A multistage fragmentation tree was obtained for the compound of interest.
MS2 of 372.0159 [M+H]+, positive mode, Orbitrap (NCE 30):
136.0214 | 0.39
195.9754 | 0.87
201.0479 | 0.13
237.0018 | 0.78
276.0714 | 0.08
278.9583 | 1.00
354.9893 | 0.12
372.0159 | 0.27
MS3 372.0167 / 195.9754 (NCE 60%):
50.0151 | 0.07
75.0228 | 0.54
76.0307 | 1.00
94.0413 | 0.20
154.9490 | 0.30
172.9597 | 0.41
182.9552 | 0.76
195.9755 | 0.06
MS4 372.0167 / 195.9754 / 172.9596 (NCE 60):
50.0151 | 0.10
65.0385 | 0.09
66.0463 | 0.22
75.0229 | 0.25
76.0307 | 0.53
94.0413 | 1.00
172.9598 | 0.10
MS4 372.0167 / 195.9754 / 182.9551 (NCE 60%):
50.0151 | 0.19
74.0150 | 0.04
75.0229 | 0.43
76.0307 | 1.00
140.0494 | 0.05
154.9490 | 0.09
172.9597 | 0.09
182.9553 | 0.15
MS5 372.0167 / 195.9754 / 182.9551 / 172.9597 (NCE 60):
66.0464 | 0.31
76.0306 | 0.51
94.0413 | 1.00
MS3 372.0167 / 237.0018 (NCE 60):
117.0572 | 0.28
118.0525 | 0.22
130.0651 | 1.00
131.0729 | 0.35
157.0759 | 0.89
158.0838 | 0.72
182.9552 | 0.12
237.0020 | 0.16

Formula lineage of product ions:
C17H15BrN3S+, minus C7H5NS gives C10H10BrN2+
Proposed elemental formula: C17H14BrN3S
Suggested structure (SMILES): Cc1c(C(=S)Nc2ccccc2)cnn1-c1ccc(Br)cc1
